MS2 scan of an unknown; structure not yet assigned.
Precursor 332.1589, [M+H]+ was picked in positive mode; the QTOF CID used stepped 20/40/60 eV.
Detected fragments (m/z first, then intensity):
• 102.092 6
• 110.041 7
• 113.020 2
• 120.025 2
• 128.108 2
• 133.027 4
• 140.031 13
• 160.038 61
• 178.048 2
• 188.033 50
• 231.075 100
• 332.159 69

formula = C15H20F3N3O2
smiles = Cc1nc(C(F)(F)F)ccc1C(=O)NCCN1CCOCC1C
name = 2-methyl-N-[2-(3-methylmorpholin-4-yl)ethyl]-6-(trifluoromethyl)pyridine-3-carboxamide
